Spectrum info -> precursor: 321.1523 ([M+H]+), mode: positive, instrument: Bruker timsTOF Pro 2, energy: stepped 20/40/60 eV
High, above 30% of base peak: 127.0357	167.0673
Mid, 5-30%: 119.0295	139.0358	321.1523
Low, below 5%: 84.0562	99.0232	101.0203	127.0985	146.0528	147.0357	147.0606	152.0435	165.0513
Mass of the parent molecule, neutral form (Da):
320.1449
Which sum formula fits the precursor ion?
C16H19F2N4O+
Main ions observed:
167.0673 C10H9F2+, 139.0358 C8H5F2+, 127.0357 C7H5F2+
Seeing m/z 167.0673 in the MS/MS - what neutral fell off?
C6H10N4O
Deduce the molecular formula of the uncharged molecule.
C16H18F2N4O
Unsaturation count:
9
Which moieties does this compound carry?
amide, benzene ring, aryl fluoride
Give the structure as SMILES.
CN(Cc1ncnn1C)C(=O)C1(c2ccc(F)cc2F)CCC1
